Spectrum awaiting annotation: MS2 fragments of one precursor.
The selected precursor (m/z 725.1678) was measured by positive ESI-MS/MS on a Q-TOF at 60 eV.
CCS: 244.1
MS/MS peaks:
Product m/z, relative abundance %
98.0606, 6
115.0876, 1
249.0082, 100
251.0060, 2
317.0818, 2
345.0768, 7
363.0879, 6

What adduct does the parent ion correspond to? [2M+H]+. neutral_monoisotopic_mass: 362.0797. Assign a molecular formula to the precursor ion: C28H29N12O8S2+. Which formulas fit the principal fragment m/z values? 98.0606 C5H8NO+. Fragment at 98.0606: C5H8NO+. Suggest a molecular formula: C14H14N6O4S. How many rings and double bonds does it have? 11. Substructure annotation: amide, lactam, sulfonamide, benzene ring. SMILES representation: CN1CCC(NC(=O)c2ccc3c(c2)S(=O)(=O)Nc2ncnn2-3)C1=O.
